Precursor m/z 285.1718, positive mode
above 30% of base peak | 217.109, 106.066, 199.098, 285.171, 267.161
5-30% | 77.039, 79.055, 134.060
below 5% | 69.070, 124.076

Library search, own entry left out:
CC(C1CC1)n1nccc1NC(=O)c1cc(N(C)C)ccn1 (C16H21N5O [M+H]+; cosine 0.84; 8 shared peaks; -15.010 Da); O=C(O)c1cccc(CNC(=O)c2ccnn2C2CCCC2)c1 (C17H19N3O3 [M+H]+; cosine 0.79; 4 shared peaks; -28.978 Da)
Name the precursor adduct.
[M+H]+
Which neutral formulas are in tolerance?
C16H20N4O (+2.9 ppm), C14H25N2O2P (-3.0 ppm), C16H28S2 (+4.5 ppm), C13H24N4OS (-9.0 ppm); 16 CHNOPSFCl formulas within 10 ppm
Neutral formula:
C16H20N4O
Fragment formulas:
267.161 C16H19N4+; 217.109 C11H13N4O+; 199.098 C11H11N4+; 106.066 C7H8N+; 77.039 C6H5+
Name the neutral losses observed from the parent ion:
H2O (water) to 267.161
Ring/double-bond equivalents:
9
Any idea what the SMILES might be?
CCc1ccnc(C(=O)Nc2cnn(C(C)C3CC3)c2)c1
Name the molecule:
N-[1-(1-cyclopropylethyl)-1H-pyrazol-4-yl]-4-ethylpyridine-2-carboxamide
Instrument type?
Bruker timsTOF Pro 2
Energy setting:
20/40/60 eV combined
CCS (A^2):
176.5
